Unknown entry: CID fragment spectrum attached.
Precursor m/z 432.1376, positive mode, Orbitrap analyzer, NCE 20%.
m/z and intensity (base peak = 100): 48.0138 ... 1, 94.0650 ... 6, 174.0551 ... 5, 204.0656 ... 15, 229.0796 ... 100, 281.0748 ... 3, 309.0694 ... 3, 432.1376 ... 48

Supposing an [M+H]+ ion, M works out to 432.1376 - 1.0073 = 431.1303 Da.
109 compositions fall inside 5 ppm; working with C24H21N3O3S (-0.1 ppm; RDBE 16).
Can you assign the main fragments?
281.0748 C16H13N2OS+, loss of C8H9NO2
229.0796 C13H13N2S+, loss of C11H9NO3
204.0656 C11H10NO3+, loss of C13H12N2S
174.0551 C10H8NO2+, loss of C14H14N2OS
94.0650 C6H8N+, loss of C18H14N2O3S
Structural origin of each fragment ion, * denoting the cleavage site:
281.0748 *CC1SC(=Nc2ccccc2)N(c2ccccc2)C1=O
229.0796 *SC(=Nc1ccccc1)N(*)c1ccccc1
204.0656 *C(=O)C(*)CC(=O)Nc1ccccc1OC
So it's C1(CC(=O)Nc2ccccc2OC)SC(=Nc2ccccc2)N(c2ccccc2)C1=O, which fits C24H21N3O3S.
